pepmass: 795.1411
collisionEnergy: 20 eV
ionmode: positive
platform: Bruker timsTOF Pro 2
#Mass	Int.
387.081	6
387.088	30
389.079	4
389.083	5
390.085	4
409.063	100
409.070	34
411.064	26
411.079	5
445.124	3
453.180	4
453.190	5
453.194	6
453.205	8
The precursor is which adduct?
[2M+Na]+
Monoisotopic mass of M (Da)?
386.0770
What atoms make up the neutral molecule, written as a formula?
C16H19FN2O4S2
